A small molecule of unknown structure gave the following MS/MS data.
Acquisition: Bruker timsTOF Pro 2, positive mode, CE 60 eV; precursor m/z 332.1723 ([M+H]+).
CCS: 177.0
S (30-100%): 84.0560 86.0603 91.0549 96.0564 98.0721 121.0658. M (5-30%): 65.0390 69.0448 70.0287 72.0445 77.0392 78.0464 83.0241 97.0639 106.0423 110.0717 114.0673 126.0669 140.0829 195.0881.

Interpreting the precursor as [M+H]+ gives M = 332.1723 - 1.0073, i.e. 331.1650 Da.
Elemental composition C16H21N5O3 (+1.8 ppm, RDBE 9), picked from 36 formulas within 10 ppm.
Going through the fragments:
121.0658 C8H9O+, loss of C8H13N5O2
98.0721 C4H8N3+, loss of C12H14N2O3
96.0564 C4H6N3+, loss of C12H16N2O3
91.0549 C7H7+, loss of C9H15N5O3; benzyl/tropylium
84.0560 C3H6N3+, loss of C13H16N2O3
Substructure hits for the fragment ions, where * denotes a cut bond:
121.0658 *Cc1cccc(OC)c1
98.0721 *C(*)c1nncn1C
96.0564 *C(*)c1nncn1C
91.0549 *Cc1cccc(*)c1
The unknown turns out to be N-[(3-methoxyphenyl)methyl]-2-(4-methyl-4H-1,2,4-triazol-3-yl)morpholine-4-carboxamide; its formula is C16H21N5O3 and its SMILES is COc1cccc(CNC(=O)N2CCOC(c3nncn3C)C2)c1.
